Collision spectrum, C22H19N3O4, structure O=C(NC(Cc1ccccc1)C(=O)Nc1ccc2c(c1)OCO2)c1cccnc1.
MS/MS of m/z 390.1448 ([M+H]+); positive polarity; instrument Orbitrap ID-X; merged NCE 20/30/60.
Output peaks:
intense, >30%: m/z 225.102 [C14H13N2O+]	106.028 [C6H4NO+]
moderate, 5-30%: m/z 390.145 [C22H20N3O4+]	253.097 [C15H13N2O2+]	196.076	134.047 [C7H6N2O+]	131.068	130.065 [C9H8N+]	78.033 [C5H4N+]
faint, <5%: m/z 208.076 [C14H10NO+]	198.091	108.044 [C6H6NO+]	96.044 [C5H6NO+]	79.041 [C5H5N+]	70.065
